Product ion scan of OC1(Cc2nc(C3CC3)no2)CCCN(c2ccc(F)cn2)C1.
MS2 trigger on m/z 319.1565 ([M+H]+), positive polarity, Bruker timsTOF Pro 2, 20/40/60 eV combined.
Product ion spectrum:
less abundant: [96.027, 189.086, 195.094]
abundant: [125.053, 191.099, 206.110, 301.147, 319.158]
Ion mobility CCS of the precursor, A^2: 171.4
